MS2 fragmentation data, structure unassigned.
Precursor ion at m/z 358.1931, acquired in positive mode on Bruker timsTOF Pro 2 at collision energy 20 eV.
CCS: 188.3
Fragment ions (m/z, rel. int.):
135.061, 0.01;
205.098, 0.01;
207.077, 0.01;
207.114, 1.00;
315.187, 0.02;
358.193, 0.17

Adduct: [M+H]+
Formula: C20H24FN3O2
Groups: amide; benzene ring; pyrazole; aryl fluoride
Smiles: CCn1nc(C(=O)NC2(c3ccccc3F)CC2)c2c1C(C)OC(C)C2
